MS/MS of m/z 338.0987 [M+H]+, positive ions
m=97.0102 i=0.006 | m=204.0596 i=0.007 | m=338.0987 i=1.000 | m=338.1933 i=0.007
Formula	C15H19N3O2S2
Instrument	Orbitrap ID-X
Collision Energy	NCE 20
